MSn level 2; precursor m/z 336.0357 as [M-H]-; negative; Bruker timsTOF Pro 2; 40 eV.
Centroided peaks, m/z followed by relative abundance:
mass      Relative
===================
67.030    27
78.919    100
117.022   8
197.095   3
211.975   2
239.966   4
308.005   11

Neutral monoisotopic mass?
337.0426
Predicted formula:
C14H16BrN3O2
What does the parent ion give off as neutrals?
C2H4 (ethylene) to 308.005
Identify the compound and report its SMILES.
CCn1nccc1C(=O)NCc1cc(Br)cc(OC)c1
